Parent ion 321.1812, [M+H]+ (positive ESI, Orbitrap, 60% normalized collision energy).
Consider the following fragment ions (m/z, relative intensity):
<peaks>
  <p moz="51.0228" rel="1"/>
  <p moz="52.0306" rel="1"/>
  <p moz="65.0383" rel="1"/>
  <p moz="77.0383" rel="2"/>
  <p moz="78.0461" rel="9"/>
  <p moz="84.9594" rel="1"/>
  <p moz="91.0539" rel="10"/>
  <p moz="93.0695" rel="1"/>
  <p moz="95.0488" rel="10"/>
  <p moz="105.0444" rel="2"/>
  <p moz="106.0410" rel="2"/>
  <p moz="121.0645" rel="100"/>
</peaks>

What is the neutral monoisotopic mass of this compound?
320.1736
State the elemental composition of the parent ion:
C17H25N2O4+
Which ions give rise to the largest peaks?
121.0645 C8H9O+, 95.0488 C6H7O+, 91.0539 C7H7+, 78.0461 C6H6+
Peak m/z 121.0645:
C8H9O+
Assign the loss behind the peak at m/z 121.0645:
C9H16N2O3
Notable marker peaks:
121.0645 = methoxybenzyl, 91.0539 = benzyl/tropylium
Which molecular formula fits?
C17H24N2O4
Sum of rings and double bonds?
7
Which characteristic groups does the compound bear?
amide; methoxy; benzene ring; pyrrolidine
Structure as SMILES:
COc1ccc(COCC(=O)N2CCCC2C(=O)N(C)C)cc1
